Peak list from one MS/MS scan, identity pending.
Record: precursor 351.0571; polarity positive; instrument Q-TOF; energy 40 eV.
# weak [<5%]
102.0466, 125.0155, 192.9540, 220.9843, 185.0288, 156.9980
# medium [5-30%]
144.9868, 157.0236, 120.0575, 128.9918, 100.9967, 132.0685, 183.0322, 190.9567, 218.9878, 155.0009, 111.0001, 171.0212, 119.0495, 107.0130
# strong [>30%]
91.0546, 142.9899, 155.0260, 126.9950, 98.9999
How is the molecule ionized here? [M+H]+. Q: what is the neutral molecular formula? C16H15ClN2O3S. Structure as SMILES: CCOc1cc(S(=O)(=O)n2c(C)nc3ccccc32)ccc1Cl.
